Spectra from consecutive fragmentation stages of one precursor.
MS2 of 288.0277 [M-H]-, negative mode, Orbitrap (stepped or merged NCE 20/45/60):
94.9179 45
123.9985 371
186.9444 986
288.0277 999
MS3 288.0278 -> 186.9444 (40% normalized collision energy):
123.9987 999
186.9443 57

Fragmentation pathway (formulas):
C11H15NO2PS2- -(C5H11NO)-> C6H4OPS2-
1. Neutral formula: C11H16NO2PS2
2. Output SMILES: COc1ccc(P(=S)(S)N2CCOCC2)cc1
